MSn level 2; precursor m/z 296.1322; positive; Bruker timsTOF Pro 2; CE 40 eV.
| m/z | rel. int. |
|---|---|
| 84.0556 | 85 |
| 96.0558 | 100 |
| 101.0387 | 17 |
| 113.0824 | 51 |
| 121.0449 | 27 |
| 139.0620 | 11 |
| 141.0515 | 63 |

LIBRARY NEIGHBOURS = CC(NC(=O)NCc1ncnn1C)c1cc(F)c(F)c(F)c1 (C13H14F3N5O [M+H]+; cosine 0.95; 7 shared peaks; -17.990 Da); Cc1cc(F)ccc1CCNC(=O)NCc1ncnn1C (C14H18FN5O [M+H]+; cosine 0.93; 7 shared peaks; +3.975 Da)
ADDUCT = [M+H]+
CANDIDATE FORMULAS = C13H15F2N5O (+1.5 ppm), C10H16F3N5O2 (-2.3 ppm), C13H23F2NS2 (+3.1 ppm), C12H20ClF2N3O (-4.7 ppm), C12H19F2NO5 (+6.1 ppm); 21 CHNOPSFCl formulas within 10 ppm
FORMULA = C13H15F2N5O
PRECURSOR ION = C13H16F2N5O+
FRAGMENTS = 141.0515 C8H7F2+; 139.0620 C5H7N4O+; 121.0449 C8H6F+; 113.0824 C4H9N4+; 101.0387 C8H5+; 96.0558 C4H6N3+; 84.0556 C3H6N3+
SMILES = CC(NC(=O)NCc1ncnn1C)c1ccc(F)cc1F
